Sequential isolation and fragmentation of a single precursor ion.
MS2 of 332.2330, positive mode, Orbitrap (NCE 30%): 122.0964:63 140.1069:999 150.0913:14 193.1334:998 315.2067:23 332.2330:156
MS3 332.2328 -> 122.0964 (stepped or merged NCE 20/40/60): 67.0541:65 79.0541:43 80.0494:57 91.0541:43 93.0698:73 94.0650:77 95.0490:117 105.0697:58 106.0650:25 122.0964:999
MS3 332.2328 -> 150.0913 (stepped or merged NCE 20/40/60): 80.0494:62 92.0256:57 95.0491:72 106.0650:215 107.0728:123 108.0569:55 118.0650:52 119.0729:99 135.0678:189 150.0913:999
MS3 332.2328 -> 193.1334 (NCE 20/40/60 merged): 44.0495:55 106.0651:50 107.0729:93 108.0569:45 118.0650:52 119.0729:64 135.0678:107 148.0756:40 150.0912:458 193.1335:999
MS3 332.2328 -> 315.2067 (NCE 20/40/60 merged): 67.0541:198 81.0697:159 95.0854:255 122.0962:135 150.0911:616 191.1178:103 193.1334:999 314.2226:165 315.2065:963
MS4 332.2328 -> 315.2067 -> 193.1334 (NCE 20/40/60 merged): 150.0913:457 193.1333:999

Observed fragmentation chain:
C19H30N3O2+ -(C11H18N2O2)-> C8H12N+
C19H30N3O2+ -(C10H18N2O)-> C9H12NO+
C19H30N3O2+ -(C8H13NO)-> C11H17N2O+
C19H30N3O2+ -(H3N)-> C19H27N2O2+ -(C8H10O)-> C11H17N2O+
Adduct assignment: [M+H]+. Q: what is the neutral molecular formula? C19H29N3O2. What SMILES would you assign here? COc1cccc(N2CCN(C(=O)CCC3CCNCC3)CC2)c1.
